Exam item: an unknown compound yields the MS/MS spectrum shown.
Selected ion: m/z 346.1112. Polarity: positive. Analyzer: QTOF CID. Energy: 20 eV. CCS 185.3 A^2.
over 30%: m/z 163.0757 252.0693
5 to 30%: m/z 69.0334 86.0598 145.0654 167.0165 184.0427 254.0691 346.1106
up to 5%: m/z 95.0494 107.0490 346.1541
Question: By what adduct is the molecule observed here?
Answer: [M+H]+
Question: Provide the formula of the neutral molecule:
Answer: C18H19NO4S
Question: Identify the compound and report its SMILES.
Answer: O=C(CCCOc1ccccc1)NC1CS(=O)(=O)c2ccccc21
